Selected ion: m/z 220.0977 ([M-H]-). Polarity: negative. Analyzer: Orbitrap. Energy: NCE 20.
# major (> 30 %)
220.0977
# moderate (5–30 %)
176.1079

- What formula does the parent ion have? C12H14NO3-
- Assign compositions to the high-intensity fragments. 176.1079 C11H14NO-
- What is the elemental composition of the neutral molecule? C12H15NO3
- What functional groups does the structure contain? carboxylic acid, pyridine
- 2D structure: C1c2cc(C(=O)O)c(=O)[nH]c2CCC1(C)C
